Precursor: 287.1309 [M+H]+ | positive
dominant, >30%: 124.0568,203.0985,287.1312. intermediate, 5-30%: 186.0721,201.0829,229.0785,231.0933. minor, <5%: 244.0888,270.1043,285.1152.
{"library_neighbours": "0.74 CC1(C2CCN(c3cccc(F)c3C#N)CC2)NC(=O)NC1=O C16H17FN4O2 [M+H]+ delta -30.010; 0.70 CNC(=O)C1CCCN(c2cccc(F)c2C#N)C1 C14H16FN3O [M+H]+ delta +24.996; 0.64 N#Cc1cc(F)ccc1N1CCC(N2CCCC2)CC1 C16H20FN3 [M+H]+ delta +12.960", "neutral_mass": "286.1230", "candidate_formulas": "C15H15FN4O (+2.2 ppm), C9H17F3N4O3 (-5.8 ppm), C10H15F5N4 (+6.8 ppm), C11H21ClF2N2O2 (-8.2 ppm), C9H20ClFN4O3 (+9.9 ppm); 32 CHNOPSFCl formulas within 10 ppm", "formula": "C15H15FN4O", "fragments": "270.1043 C15H13FN3O+, 244.0888 C13H11FN3O+, 231.0933 C13H12FN2O+, 229.0785 C13H10FN2O+, 203.0985 C12H12FN2+, 201.0829 C12H10FN2+, 186.0721 C12H9FN+, 124.0568 C7H7FN+", "neutral_losses": "H3N (ammonia) to 270.1043", "rdbe": "10", "name": "2-fluoro-6-[4-(3-methyl-1,2,4-oxadiazol-5-yl)piperidin-1-yl]benzonitrile", "smiles": "Cc1noc(C2CCN(c3cccc(F)c3C#N)CC2)n1", "instrument": "Bruker timsTOF Pro 2", "collision_energy": "20 eV", "ccs": "160.3"}
